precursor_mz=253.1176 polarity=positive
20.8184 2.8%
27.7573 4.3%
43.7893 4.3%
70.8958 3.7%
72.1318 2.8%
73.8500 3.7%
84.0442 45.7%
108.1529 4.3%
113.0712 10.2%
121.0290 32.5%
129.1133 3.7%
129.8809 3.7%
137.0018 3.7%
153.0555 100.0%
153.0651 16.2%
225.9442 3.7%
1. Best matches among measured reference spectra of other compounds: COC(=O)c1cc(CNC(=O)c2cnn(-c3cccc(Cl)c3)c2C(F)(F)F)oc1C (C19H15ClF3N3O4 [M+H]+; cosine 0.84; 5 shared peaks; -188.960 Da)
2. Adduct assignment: [M+H]+
3. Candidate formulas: C7H17ClN6O2 (+0.7 ppm), C13H17FN2S (+2.7 ppm), C12H16N2O4 (-2.7 ppm), C12H19ClF2O (+4.3 ppm), C15H15F3 (-9.0 ppm); 16 CHNOPSFCl formulas within 10 ppm
4. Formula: C12H16N2O4
5. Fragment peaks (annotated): 153.0651 C7H9N2O2+, 153.0555 C8H9O3+, 121.0290 C7H5O2+, 113.0712 C5H9N2O+, 84.0442 C4H6NO+
6. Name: methyl 5-{[(azetidine-1-carbonyl)amino]methyl}-2-methylfuran-3-carboxylate
7. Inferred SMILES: COC(=O)c1cc(CNC(=O)N2CCC2)oc1C
8. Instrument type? Bruker timsTOF Pro 2
9. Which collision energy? 20 eV
10. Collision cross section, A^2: 206.2
